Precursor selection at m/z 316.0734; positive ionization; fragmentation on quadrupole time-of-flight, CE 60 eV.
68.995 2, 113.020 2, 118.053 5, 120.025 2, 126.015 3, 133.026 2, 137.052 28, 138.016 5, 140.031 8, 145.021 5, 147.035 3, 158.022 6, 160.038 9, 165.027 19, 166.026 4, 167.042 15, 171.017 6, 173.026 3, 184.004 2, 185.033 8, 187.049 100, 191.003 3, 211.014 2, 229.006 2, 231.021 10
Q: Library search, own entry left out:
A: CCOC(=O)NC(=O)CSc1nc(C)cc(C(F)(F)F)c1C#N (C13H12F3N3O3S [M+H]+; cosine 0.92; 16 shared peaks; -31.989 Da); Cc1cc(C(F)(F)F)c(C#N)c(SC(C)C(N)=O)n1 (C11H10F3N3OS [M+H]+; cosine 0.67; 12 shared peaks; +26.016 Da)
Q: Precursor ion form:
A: [M+H]+
Q: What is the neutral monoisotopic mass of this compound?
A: 315.0653
Q: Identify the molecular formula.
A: C13H12F3N3OS
Q: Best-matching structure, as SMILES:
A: C1(NC(=O)CSc2nc(C)cc(C(F)(F)F)c2C#N)CC1
